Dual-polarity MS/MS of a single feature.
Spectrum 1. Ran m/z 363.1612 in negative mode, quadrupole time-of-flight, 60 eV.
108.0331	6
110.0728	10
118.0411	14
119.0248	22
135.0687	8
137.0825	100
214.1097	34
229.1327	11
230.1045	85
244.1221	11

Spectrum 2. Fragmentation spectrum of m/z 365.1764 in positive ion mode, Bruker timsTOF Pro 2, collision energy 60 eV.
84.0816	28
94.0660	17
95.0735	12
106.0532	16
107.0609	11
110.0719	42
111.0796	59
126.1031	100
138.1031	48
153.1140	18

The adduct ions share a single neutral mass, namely 364.1685 from 363.1612 as [M-H]-, 364.1691 from 365.1764 as [M+H]+.
FORMULA	C16H24N6O2S
FRAGMENTS	from the [M+H]+ precursor, 153.1140 C7H13N4+; 138.1031 C7H12N3+; 126.1031 C6H12N3+; 110.0719 C5H8N3+; 106.0532 C6H6N2+
SMILES	n1nc(CNc2ccc(S(=O)(=O)N3CCCC3)cn2)n(C)c1C(C)C
